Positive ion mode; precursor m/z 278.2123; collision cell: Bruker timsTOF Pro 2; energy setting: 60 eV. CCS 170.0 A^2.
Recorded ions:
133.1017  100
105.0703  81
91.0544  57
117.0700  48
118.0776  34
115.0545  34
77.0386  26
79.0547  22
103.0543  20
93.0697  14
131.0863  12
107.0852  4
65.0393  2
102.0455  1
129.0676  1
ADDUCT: [M+H]+
NEUTRAL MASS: 277.2042
FORMULA: C17H27NO2
RDBE: 5
GROUPS: alcohol, secondary amine, benzene ring
SMILES: Cc1cc(C)c(CNCC2(CO)CCOCC2)c(C)c1
